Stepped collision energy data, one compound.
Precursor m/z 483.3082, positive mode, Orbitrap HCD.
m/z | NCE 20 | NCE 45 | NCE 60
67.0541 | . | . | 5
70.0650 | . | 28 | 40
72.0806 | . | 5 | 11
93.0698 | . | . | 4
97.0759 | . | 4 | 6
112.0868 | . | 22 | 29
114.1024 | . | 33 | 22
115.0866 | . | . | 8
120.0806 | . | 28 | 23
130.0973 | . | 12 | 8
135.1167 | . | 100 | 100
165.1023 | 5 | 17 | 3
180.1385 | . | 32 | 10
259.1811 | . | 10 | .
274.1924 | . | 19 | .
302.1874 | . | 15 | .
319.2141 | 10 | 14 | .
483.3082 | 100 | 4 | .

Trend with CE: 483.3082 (C26H39N6O3+) dominant early, 135.1167 (C10H15+) dominant late.
Q: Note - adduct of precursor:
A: [M+H]+
Q: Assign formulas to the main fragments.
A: 180.1385 C11H18NO+, 165.1023 C9H13N2O+, 135.1167 C10H15+, 120.0806 C8H10N+, 114.1024 C5H12N3+, 112.0868 C5H10N3+, 70.0650 C4H8N+
Q: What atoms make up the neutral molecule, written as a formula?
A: C26H38N6O3
Q: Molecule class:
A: Carboxylic acids and derivatives / Amino acids, peptides, and analogues
Q: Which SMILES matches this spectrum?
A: NC(=O)C(Cc1ccccc1)NC(=O)C(CCCN=C(N)N)NC(=O)C12CC3CC(CC(C3)C1)C2
